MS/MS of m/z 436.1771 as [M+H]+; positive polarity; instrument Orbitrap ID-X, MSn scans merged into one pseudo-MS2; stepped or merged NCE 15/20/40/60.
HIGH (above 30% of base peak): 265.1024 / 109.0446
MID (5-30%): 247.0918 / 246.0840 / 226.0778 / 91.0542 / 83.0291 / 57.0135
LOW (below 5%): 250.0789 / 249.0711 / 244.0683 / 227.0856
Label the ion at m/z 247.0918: C18H12F+
What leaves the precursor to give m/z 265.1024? C5H9N5O2
Predicted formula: C23H22FN5O3
2D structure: n1onc(C(=O)NCCNCc2c(OCc3ccccc3F)ccc3ccccc23)c1N
